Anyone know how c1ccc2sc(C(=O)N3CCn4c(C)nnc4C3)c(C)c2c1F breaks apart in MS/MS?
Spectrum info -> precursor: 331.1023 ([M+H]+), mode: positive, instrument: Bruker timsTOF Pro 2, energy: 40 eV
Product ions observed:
137.082 (23) "C6H9N4+"; 165.017 (157) "C9H6FS+"; 193.013 (1000) "C10H6FOS+"; 331.102 (31) "C16H16FN4OS+"
